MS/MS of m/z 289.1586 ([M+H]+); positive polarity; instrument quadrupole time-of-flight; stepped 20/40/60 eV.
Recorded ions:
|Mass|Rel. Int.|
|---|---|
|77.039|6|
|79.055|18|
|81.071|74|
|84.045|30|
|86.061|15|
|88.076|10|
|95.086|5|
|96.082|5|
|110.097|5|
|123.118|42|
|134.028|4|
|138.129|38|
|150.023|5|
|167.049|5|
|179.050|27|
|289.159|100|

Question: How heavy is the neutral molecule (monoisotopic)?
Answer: 288.1508
Question: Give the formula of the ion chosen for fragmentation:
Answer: C13H25N2O3S+
Question: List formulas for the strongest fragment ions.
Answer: 138.129 C9H16N+, 123.118 C9H15+, 88.076 C4H10NO+, 86.061 C4H8NO+, 84.045 C4H6NO+, 81.071 C6H9+, 79.055 C6H7+, 77.039 C6H5+
Question: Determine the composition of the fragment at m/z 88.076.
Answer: C4H10NO+
Question: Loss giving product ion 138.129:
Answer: C4H9NO3S
Question: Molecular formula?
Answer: C13H24N2O3S
Question: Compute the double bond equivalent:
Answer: 3
Question: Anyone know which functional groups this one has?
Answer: sulfonamide; morpholine; pyrrolidine
Question: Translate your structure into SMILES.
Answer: O=S(=O)(N1CCOCC1)N1CCCC1C1CCCC1
